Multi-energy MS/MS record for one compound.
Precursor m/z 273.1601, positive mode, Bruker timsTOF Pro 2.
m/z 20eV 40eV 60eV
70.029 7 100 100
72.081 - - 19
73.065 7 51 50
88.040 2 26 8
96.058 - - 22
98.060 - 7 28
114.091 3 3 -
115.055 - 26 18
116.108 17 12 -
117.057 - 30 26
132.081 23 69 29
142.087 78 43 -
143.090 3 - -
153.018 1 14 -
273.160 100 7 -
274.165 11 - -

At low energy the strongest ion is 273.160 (C16H21N2O2+), but at high energy 70.029 (C3H4NO+) outgrows it.
Q: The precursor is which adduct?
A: [M+H-NH3]+
Q: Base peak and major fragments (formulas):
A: 142.087 C7H12NO2+, 132.081 C9H10N+, 117.057 C8H7N+, 116.108 C6H14NO+, 115.055 C9H7+, 98.060 C5H8NO+, 96.058 C6H8O+, 88.040 C3H6NO2+
Q: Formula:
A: C16H23N3O2
Q: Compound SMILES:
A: c1ccc2c(c1)C(N)C(NC(=O)N1CCOC(C)(C)C1)C2
Q: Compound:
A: N-[(1R,2R)-1-amino-2,3-dihydro-1H-inden-2-yl]-2,2-dimethylmorpholine-4-carboxamide
